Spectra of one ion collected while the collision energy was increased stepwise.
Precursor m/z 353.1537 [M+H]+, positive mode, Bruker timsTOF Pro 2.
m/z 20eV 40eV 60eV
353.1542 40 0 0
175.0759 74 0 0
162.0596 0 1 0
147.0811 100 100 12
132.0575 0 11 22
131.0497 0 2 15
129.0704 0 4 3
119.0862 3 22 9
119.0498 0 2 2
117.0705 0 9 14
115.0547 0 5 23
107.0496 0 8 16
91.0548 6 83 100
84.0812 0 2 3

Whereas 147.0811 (C10H11O+) is the most intense fragment under gentle conditions, 91.0548 (C7H7+) prevails under harsh ones.
Fragments	175.0759 C11H11O2+, 147.0811 C10H11O+, 132.0575 C9H8O+, 131.0497 C9H7O+, 119.0862 C9H11+, 117.0705 C9H9+, 115.0547 C9H7+, 107.0496 C7H7O+
Formula	C17H24N2O4S
Smiles	COc1ccccc1C1(C(=O)NC2CCN(S(C)(=O)=O)CC2)CC1
